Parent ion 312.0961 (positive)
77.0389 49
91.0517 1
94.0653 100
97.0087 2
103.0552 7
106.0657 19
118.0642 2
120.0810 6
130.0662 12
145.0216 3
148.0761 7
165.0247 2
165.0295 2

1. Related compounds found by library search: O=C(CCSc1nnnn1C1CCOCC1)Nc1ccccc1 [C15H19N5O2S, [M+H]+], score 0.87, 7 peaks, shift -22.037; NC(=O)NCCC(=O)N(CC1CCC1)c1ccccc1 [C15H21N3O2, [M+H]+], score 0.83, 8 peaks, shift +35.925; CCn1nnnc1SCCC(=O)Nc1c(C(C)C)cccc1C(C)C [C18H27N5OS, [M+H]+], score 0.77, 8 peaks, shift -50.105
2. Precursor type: [M+H]+
3. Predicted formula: C14H12F3N3O2
4. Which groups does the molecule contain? amide; benzene ring; trifluoromethyl
5. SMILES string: n1(CCC(=O)Nc2ccccc2)nc(C(F)(F)F)ccc1=O
6. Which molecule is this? 3-[6-oxo-3-(trifluoromethyl)-1,6-dihydropyridazin-1-yl]-N-phenylpropanamide
7. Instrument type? Bruker timsTOF Pro 2
8. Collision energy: 60 eV
9. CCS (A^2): 167.3
